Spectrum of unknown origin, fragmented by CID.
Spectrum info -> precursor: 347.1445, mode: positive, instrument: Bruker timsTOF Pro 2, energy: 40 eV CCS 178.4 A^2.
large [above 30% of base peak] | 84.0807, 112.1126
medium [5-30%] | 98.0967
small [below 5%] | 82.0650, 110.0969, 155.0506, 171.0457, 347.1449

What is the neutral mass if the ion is [M+H]+? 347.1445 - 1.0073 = 346.1372 Da.
Candidates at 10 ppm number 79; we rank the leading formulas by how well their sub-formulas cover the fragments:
C16H19FN6S -1.1 ppm, 100%
C15H23FN2O4S +2.8 ppm, 100%
C15H18N6O4 -5.0 ppm, 100%
Although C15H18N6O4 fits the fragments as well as C15H23FN2O4S does, the formula is C15H23FN2O4S (+2.8 ppm, RDBE 5).
With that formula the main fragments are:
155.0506 C8H8FO2+, loss of C7H16N2O2S
112.1126 C7H14N+, loss of C8H10FNO4S
110.0969 C7H12N+, loss of C8H12FNO4S
98.0967 C6H12N+, loss of C9H12FNO4S
84.0807 C5H10N+, loss of C10H14FNO4S
Fragment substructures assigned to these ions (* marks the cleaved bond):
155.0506 *c1cc(OC)c(OC)cc1F
112.1126 *CC1CCCN1CC
110.0969 *CC1CCCN1CC
98.0967 *C1CCCN1CC
These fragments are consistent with N-[(1-ethylpyrrolidin-2-yl)methyl]-2-fluoro-4,5-dimethoxybenzene-1-sulfonamide, C15H23FN2O4S (CCN1CCCC1CNS(=O)(=O)c1cc(OC)c(OC)cc1F).
